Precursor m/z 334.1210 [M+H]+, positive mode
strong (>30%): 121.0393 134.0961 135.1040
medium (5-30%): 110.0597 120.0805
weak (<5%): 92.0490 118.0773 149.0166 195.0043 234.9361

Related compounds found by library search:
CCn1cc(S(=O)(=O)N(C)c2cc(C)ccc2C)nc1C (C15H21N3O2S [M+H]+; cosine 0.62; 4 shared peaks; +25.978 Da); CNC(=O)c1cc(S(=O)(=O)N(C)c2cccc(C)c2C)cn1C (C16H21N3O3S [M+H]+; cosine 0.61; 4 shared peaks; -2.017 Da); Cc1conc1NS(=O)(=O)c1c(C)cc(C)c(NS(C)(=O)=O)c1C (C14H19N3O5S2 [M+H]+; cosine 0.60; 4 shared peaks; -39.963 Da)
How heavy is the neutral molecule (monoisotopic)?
333.1147
Elemental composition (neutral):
C16H19N3O3S
Which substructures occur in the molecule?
amide; aniline nitrogen; sulfonamide; benzene ring; pyridine
Annotated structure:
Cc1ccc(C)c(N(CC(=O)Nc2cccnc2)S(C)(=O)=O)c1
Annotated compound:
2-[2,5-dimethyl(methylsulfonyl)anilino]-N-(3-pyridinyl)acetamide
Which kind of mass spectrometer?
Orbitrap ID-X
Energy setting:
NCE 60
